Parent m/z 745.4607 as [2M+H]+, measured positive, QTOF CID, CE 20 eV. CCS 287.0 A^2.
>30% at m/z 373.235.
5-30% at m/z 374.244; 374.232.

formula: C19H28N6O2
precursor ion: C38H57N12O4+
fragments: 373.235 C19H29N6O2+
